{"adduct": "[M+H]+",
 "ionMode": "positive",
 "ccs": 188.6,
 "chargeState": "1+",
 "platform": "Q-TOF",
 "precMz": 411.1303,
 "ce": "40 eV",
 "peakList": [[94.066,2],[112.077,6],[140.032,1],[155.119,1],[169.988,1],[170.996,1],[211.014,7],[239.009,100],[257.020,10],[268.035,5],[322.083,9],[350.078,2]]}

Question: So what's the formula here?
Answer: C18H20F2N4O3S
Question: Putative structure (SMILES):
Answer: O=C(NCCO)C1CCN(C(=O)c2csc(Nc3cc(F)cc(F)c3)n2)CC1
